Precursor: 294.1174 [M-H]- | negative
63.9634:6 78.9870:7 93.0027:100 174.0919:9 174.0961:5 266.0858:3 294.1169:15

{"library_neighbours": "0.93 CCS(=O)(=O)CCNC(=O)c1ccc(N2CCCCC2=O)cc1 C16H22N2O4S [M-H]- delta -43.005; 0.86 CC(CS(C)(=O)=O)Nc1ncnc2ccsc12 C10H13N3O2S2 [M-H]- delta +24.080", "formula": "C15H21NO3S", "precursor_ion": "C15H20NO3S-", "fragments": "174.0919 C11H12NO-, 93.0027 C2H5O2S-, 78.9870 CH3O2S-, 63.9634 O2S-", "smiles": "C(CNC(=O)c1ccc(C)c2c1CCC2)S(=O)(=O)CC", "instrument": "Bruker timsTOF Pro 2", "collision_energy": "20 eV", "ccs": "172.3"}
